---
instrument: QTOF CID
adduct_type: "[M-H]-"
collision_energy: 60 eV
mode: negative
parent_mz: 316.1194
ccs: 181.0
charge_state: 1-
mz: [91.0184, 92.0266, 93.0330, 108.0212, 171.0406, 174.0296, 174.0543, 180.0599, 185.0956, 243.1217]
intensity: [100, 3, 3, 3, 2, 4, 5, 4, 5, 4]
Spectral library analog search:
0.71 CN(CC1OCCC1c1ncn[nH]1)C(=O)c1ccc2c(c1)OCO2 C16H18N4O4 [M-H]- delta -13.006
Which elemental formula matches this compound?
C17H19NO5
Fragment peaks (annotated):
185.0956 C13H13O-, 174.0543 C10H8NO2-, 174.0296 C10H6O3-, 108.0212 C6H4O2-, 91.0184 C6H3O-
Suggested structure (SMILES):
O=C(O)C1CCN(C(=O)c2cccc3c2OCO3)C2CCCC12
State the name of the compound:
1-(1,3-dioxaindane-4-carbonyl)-octahydro-1H-cyclopenta[b]pyridine-4-carboxylic acid
